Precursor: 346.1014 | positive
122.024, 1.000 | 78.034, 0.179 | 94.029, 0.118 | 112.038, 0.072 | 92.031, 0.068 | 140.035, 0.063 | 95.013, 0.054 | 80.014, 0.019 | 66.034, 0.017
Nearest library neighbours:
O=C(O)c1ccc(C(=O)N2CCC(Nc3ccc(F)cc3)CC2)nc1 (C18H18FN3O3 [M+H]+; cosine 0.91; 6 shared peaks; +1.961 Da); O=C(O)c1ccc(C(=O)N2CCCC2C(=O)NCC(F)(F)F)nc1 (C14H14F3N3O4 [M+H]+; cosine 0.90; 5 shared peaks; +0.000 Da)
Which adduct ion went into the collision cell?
[M+H]+
Exact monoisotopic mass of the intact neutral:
345.0936
Which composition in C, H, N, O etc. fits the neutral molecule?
C14H14F3N3O4
Structure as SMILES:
CN(C(=O)c1ccc(C(=O)O)cn1)C1CCN(CC(F)(F)F)C1=O
Instrument:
Bruker timsTOF Pro 2
Which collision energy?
60 eV
Collision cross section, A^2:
173.8
